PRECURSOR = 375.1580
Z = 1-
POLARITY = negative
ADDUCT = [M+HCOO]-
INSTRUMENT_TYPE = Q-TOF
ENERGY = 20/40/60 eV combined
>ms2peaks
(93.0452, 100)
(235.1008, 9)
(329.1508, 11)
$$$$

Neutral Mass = 330.1604
Candidate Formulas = C16H27O5P (+0.6 ppm), C16H19FN6O (-1.9 ppm), C18H28ClFS (+4.1 ppm), C9H24FN6O4P (+5.2 ppm), C18H25F3S (-9.4 ppm); 46 CHNOPSFCl formulas within 10 ppm
Formula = C16H19FN6O
Fragments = 329.1508 C16H18FN6O-; 235.1008 C11H12FN4O-; 93.0452 C5H5N2-
Rdbe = 10
Groups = tertiary amine; urea; pyridine; pyrrolidine; pyrimidine
Smiles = O=C(NCC1CC(F)CN1Cc1ncccn1)Nc1cccnc1
